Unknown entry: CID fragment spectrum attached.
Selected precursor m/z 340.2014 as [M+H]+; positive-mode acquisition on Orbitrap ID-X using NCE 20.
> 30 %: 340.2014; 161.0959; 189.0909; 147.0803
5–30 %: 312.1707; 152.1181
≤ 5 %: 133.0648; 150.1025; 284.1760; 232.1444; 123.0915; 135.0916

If [M+H]+ is correct, the neutral compound is 340.2014 - 1.0073 = 339.1941 Da.
Accurate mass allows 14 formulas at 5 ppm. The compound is C20H25N3O2 (-1.6 ppm, 10 rings plus double bonds).
Product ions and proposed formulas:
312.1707 C18H22N3O2+, loss of ethylene (C2H4)
189.0909 C12H13O2+, loss of C8H13N3
161.0959 C11H13O+, loss of C9H13N3O
152.1181 C8H14N3+, loss of C12H12O2
147.0803 C10H11O+, loss of C10H15N3O
133.0648 C9H9O+, loss of C11H17N3O
Cleaved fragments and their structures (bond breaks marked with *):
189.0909 *C(=O)C1(c2ccc(OC)cc2)CCC1
161.0959 *C1(c2ccc(OC)cc2)CCC1
152.1181 *N1CCC(c2cnn(C)c2)C1
147.0803 *Oc1ccc(C2(*)CCC2)cc1
Conclusion: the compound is COc1ccc(C2(C(=O)N3CCC(c4cnn(C)c4)C3)CCC2)cc1, formula C20H25N3O2.
Some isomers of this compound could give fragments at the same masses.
